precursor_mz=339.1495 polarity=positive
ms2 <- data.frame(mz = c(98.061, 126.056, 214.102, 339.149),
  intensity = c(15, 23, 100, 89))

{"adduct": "[M+H]+", "formula": "C15H22N4O3S", "fragments": "214.102 C9H16N3OS+, 126.056 C6H8NO2+, 98.061 C5H8NO+", "smiles": "CN1CCOC(CN(C(=O)CN2CCCC2=O)c2nccs2)C1", "instrument": "Bruker timsTOF Pro 2", "collision_energy": "20 eV", "ccs": "172.8"}
